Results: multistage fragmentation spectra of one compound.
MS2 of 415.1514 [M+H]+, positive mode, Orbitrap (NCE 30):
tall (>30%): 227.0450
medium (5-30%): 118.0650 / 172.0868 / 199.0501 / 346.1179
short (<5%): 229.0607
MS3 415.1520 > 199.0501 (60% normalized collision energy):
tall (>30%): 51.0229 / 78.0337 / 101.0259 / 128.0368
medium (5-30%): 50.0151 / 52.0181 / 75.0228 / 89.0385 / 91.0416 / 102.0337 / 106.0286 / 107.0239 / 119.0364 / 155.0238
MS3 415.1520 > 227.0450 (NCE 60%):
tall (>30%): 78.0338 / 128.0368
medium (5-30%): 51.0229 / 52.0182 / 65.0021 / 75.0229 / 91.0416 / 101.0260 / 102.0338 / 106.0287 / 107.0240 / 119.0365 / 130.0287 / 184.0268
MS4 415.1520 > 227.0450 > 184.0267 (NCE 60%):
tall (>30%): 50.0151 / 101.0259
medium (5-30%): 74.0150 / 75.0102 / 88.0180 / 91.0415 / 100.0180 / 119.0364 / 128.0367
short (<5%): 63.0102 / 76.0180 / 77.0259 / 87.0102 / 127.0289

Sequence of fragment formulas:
C22H19N6O3+ -(C11H12N4O)-> C11H7N2O2+
C22H19N6O3+ -(C10H12N4)-> C12H7N2O3+ -(C2H3O)-> C10H4N2O2+
What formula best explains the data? C22H18N6O3
Deduced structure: Cc1noc2nc(-c3ccco3)cc(C(=O)NCc3ccccc3Cn3cncn3)c12
